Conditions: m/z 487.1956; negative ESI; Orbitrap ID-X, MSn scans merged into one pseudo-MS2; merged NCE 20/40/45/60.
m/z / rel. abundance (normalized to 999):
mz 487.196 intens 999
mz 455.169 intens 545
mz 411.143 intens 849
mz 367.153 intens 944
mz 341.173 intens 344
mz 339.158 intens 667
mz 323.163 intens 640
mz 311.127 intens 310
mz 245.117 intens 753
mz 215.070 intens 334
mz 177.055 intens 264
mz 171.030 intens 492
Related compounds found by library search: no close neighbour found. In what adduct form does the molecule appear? [M-H]-. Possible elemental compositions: C18H35F2N4O5PS (-1.0 ppm), C20H39ClFN2O4PS (-2.4 ppm), C26H32O9 (-3.6 ppm); 138 CHNOPSFCl formulas within 5 ppm. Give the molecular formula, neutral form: C26H32O9. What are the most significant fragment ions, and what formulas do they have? 411.143 C23H23O7-, 367.153 C22H23O5-, 245.117 C15H17O3-. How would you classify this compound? Steroid lactones. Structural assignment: C12(C)C(=C)CC3C4(C)C(=C(O)C(=O)C3(C)C1(C(=O)OC)C(=O)C(C)OC2=O)C(C)(C)C(=O)CC4O.
